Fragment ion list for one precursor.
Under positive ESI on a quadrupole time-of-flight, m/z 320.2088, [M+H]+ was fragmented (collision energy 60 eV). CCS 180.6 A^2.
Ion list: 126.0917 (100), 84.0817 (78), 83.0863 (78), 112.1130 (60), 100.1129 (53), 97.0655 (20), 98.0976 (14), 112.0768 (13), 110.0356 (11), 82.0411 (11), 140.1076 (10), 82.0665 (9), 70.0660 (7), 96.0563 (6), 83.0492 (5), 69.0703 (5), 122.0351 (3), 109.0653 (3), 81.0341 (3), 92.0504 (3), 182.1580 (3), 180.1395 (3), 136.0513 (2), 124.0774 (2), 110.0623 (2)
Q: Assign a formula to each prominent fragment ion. 126.0917 C7H12NO+, 112.1130 C7H14N+, 100.1129 C6H14N+, 84.0817 C5H10N+, 83.0863 C6H11+. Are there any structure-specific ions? 84.0817 = tetrahydropyridinium (piperidine type). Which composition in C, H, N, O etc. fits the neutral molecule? C16H25N5O2. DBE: 7. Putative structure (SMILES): CC1CCN(C(=O)C2CCCN(C(=O)Nc3cn[nH]c3)C2)CC1.
